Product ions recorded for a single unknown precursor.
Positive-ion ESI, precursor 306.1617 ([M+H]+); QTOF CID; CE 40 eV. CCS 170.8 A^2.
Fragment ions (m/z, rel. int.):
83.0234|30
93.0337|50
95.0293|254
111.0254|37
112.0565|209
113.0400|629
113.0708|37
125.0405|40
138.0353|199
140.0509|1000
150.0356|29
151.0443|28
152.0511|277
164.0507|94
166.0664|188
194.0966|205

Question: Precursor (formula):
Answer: C16H21FN3O2+
Question: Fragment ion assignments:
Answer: 166.0664 C9H9FNO+; 164.0507 C9H7FNO+; 152.0511 C8H7FNO+; 140.0509 C7H7FNO+; 138.0353 C7H5FNO+; 113.0400 C6H6FO+; 112.0565 C6H7FN+; 95.0293 C6H4F+
Question: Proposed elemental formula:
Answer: C16H20FN3O2
Question: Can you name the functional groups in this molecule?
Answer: aniline nitrogen; benzene ring; aryl fluoride
Question: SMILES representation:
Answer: c1(CNc2cc(F)ccc2OCC2CC2)nc(CCC)no1
